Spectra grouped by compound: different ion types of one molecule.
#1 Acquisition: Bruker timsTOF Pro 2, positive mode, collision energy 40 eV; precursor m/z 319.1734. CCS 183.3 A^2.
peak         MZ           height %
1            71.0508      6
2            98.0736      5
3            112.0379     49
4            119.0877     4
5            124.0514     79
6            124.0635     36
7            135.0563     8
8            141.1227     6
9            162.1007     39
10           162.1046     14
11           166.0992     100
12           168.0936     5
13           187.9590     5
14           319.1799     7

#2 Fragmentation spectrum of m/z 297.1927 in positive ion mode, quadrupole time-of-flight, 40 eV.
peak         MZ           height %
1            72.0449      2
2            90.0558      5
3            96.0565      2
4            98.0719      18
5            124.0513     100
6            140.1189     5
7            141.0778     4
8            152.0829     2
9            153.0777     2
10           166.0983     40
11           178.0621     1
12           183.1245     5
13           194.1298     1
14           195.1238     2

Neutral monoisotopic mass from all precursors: 296.1842 from 319.1734 as [M+Na]+; 296.1854 from 297.1927 as [M+H]+.
Formula: C14H24N4O3
Fragments: from the [M+H]+ precursor, 183.1245 C8H15N4O+; 166.0983 C8H12N3O+; 124.0513 C5H6N3O+; 98.0719 C4H8N3+; 90.0558 C3H8NO2+
Smiles: Cc1cc(NC(=O)NCCC(=O)OC(C)C)nn1C(C)C
